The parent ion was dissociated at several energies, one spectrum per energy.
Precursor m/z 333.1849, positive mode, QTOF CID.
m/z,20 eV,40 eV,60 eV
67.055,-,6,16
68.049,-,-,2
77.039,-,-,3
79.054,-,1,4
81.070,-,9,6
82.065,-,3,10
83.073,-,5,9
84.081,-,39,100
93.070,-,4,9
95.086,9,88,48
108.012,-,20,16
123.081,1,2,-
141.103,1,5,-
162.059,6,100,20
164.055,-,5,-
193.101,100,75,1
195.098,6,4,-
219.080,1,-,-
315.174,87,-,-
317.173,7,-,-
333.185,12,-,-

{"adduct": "[M+H]+", "fragments": "315.174 C15H27N2O3S+, 162.059 C6H12NO2S+, 108.012 C2H6NO2S+, 95.086 C7H11+, 84.081 C5H10N+, 82.065 C5H8N+, 67.055 C5H7+", "formula": "C15H28N2O4S", "smiles": "CN(C(=O)CC1(O)CCCCC1)C1CCN(S(C)(=O)=O)CC1"}
